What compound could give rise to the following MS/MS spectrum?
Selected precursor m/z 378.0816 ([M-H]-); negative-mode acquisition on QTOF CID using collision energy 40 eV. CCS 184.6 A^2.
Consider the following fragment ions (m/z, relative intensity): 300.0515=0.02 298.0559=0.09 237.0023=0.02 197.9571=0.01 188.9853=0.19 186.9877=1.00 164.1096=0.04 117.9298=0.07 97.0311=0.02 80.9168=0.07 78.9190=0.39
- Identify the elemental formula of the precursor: C17H21BrN3O2-
- Substructure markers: 78.9190 = bromide
- Assigned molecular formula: C17H22BrN3O2
- Rings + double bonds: 8
- Functional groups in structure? amide, furan, pyrazole, aryl bromide
- Deduced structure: CC(C)c1n[nH]c(C(=O)N(Cc2ccco2)C2CCCC2)c1Br
